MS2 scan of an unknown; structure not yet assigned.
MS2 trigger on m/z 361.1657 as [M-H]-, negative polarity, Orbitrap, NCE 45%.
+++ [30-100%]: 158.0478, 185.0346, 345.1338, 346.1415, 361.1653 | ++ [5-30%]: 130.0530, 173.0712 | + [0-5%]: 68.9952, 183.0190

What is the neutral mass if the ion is [M-H]-? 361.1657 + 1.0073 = 362.1730 Da.
Got 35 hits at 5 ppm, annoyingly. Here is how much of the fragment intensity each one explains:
C11H20F2N10O2 -2.5 ppm, 83%
C21H22N4O2 -3.6 ppm, 98%
C13H24ClFN8O -4.4 ppm, 93%
Result: C21H22N4O2 explains the most MS/MS signal at -3.6 ppm, RDBE 13.
Main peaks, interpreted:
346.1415 C20H18N4O2-, loss of a methyl radical (CH3)
345.1338 C20H17N4O2-, loss of CH4
185.0346 C10H5N2O2-, loss of C11H16N2
183.0190 C10H3N2O2-, loss of C11H18N2
173.0712 C10H9N2O-, loss of C11H12N2O
158.0478 C9H6N2O-, loss of C12H15N2O
130.0530 C8H6N2-, loss of C13H15N2O2
Assign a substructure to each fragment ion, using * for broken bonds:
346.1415 *Oc1cc(-c2cn[nH]c2)ccc1C(=O)Nc1ccc2c(c1)CCNCC2
345.1338 *Oc1cc(-c2cn[nH]c2)ccc1C(=O)Nc1ccc2c(c1)CCNCC2
185.0346 *Oc1cc(-c2cn[nH]c2)ccc1C(*)=O
183.0190 *Oc1cc(-c2cn[nH]c2)ccc1C(*)=O
Class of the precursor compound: Organoheterocyclic compounds > Azoles > Pyrazoles
So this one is Melk-ti, C21H22N4O2, with SMILES COc1cc(-c2cn[nH]c2)ccc1C(=O)Nc1ccc2c(c1)CCNCC2.
